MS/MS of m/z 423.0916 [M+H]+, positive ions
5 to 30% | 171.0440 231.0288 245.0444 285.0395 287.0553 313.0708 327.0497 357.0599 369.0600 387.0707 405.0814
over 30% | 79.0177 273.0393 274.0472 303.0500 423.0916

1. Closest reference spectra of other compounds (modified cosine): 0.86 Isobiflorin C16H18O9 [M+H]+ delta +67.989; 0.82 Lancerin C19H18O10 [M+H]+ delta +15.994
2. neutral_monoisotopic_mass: 422.0849
3. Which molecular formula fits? C19H18O11
4. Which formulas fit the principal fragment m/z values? 327.0497 C17H11O7+; 303.0500 C15H11O7+; 274.0472 C14H10O6+; 273.0393 C14H9O6+; 79.0177 C5H3O+
5. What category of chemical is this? Benzopyrans / 1-benzopyrans
6. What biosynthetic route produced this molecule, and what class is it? Shikimates and Phenylpropanoids; Xanthones; Plant xanthones
7. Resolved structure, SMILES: O=c1c2cc(O)c(O)cc2oc2c(C3OC(CO)C(O)C(O)C3O)c(O)cc(O)c12
8. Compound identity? Isomangiferin
9. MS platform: Orbitrap ID-X, MSn scans merged into one pseudo-MS2
10. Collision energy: merged NCE 20/30/40/60
